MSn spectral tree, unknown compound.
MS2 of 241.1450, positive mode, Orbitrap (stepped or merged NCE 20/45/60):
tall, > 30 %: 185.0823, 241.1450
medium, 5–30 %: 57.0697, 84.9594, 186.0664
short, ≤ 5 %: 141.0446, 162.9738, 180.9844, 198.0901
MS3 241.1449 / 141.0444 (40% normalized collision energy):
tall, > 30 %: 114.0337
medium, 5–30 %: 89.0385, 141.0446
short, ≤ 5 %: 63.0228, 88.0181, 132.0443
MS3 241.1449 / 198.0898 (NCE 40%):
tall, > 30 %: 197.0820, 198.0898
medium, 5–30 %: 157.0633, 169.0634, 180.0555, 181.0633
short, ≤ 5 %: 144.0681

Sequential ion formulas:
C14H17N4+, minus C3H7 gives C11H10N4+
Q: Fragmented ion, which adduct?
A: [M+H]+
Q: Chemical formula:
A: C14H16N4
Q: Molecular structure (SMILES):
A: CC(C)Cn1cnc2c(N)nc3ccccc3c21
Q: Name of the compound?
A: Imiquimod
